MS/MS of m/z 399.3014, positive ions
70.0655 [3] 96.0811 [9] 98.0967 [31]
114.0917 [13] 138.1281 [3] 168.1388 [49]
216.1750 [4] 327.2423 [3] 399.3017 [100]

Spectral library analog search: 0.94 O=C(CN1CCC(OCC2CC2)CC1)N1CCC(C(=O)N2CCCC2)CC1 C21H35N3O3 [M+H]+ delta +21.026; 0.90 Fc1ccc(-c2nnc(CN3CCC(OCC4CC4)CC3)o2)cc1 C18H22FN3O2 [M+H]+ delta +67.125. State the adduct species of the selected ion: [M+H]+. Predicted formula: C25H38N2O2. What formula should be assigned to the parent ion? C25H39N2O2+. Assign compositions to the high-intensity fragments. 327.2423 C21H31N2O+; 216.1750 C15H22N+; 168.1388 C10H18NO+; 114.0917 C6H12NO+; 98.0967 C6H12N+; 96.0811 C6H10N+; 70.0655 C4H8N+. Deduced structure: Cc1ccc(CCC2CCN(C(=O)CN3CCC(OC4CCC4)CC3)CC2)cc1. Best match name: 2-(4-cyclobutoxypiperidin-1-yl)-1-{4-[2-(4-methylphenyl)ethyl]piperidin-1-yl}ethan-1-one. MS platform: Bruker timsTOF Pro 2. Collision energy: 20/40/60 eV combined. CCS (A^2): 218.7.
